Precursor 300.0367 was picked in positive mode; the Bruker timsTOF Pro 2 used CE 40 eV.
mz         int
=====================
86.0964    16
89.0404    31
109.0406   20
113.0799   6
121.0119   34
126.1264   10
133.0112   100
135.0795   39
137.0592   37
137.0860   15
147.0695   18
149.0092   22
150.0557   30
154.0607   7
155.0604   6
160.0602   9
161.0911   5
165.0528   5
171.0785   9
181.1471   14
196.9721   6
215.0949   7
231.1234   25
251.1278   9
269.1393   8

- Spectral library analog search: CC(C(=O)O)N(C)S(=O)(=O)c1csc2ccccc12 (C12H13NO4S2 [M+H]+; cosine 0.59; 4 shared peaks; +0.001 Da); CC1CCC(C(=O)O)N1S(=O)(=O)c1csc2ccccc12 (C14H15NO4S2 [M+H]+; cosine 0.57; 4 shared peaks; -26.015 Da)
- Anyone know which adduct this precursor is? [M+H]+
- What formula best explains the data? C12H13NO4S2
- Annotate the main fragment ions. 196.9721 C8H5O2S2+; 133.0112 C8H5S+
- Translate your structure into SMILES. c12ccccc1cc(S(=O)(=O)NC(C)CC(=O)O)s2
- Identify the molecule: (3R)-3-(1-benzothiophene-2-sulfonamido)butanoic acid
